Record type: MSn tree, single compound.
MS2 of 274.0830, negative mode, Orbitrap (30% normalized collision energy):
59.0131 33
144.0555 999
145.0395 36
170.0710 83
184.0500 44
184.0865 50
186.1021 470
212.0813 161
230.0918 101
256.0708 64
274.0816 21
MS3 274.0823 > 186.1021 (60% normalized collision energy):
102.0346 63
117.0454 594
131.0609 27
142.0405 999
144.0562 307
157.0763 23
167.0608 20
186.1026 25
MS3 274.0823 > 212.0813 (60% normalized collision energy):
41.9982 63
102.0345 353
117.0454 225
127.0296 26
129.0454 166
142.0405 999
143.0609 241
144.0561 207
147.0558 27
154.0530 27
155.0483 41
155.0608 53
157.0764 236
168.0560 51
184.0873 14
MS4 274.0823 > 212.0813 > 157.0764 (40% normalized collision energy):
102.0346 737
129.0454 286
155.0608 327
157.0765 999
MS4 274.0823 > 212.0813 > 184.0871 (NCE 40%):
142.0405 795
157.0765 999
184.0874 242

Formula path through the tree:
C13H12N3O4- -(CH2O3)-> C12H10N3O- -(C2HNO)-> C10H9N2-
C13H12N3O4- -(CH2O3)-> C12H10N3O- -(CO)-> C11H10N3-
ADDUCT: [M-H]-
FORMULA: C13H13N3O4
SMILES: O=C(O)CCC(Nc1ncnc2ccccc12)C(=O)O
